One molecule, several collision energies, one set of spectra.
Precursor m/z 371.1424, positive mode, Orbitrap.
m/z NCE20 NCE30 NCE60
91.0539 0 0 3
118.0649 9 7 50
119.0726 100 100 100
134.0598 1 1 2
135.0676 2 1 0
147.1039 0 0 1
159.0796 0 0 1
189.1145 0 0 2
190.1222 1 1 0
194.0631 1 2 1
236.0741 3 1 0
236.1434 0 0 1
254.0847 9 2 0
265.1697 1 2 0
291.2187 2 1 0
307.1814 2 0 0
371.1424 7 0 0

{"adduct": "[M+H]+", "fragments": "119.0726 C8H9N+; 118.0649 C8H8N+", "formula": "C20H22N2O3S", "name": "1-[7-(2,3-dihydro-1H-indole-1-sulfonyl)-2,3,4,5-tetrahydro-1H-3-benzazepin-3-yl]ethan-1-one", "smiles": "CC(=O)N1CCc2ccc(S(=O)(=O)N3CCc4ccccc43)cc2CC1"}
